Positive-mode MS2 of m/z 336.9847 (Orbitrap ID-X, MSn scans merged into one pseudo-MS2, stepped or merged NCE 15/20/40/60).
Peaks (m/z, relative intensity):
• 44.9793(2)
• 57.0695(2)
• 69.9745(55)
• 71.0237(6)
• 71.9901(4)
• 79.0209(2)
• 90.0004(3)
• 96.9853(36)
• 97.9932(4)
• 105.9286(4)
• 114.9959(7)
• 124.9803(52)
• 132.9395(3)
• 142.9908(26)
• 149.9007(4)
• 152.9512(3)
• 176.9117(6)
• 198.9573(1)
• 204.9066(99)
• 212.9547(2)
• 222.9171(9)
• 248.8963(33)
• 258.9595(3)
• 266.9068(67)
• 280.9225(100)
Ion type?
[M+H]+
What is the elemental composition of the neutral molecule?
C10H13BrN2O4S
2D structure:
COC(=O)c1nc(NC(=O)OC(C)(C)C)sc1Br
